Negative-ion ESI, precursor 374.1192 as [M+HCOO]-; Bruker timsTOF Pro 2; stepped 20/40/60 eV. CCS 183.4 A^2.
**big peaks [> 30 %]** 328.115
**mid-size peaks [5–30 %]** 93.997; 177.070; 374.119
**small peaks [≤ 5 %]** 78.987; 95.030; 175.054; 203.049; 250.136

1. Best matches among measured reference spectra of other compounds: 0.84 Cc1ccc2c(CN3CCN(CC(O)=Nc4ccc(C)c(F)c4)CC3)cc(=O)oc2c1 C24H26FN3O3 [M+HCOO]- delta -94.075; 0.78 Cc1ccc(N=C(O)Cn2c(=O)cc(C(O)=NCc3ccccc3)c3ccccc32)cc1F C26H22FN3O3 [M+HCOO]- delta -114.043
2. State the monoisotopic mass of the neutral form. 329.1209
3. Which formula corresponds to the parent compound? C14H20FN3O3S
4. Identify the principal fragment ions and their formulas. 328.115 C14H19FN3O3S-; 250.136 C13H17FN3O-; 177.070 C6H13N2O2S-; 175.054 C6H11N2O2S-; 93.997 CH4NO2S-
5. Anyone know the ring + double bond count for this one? 6
6. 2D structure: S(C)(=O)(=O)N1CCC(CNC(=O)NCc2ccc(F)cc2)C1
